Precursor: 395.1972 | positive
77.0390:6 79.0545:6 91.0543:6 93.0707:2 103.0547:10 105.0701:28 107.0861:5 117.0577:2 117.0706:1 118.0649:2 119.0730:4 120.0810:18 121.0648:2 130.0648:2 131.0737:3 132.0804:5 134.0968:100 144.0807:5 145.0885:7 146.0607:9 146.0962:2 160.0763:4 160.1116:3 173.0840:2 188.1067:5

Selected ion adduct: [M+H]+. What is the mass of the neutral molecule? 394.1893. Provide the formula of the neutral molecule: C23H26N2O4. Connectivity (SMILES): c1(C)c(C)cccc1N1CC(C(=O)NC(Cc2ccccc2)C(=O)OC)CC1=O. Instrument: Bruker timsTOF Pro 2. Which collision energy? 60 eV. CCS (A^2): 197.6.
